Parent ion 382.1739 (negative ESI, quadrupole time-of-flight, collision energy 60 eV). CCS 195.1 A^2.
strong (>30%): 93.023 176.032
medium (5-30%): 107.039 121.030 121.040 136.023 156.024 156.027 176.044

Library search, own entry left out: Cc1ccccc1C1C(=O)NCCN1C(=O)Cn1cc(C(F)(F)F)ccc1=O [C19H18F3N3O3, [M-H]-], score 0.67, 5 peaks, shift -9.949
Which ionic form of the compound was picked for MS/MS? [M-H]-
Assigned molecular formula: C19H24F3N3O2
Equivalents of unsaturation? 8
SMILES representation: O=C(NCc1ccnc(OCC(F)(F)F)c1)N1CCCC2(CC=CCC2)C1
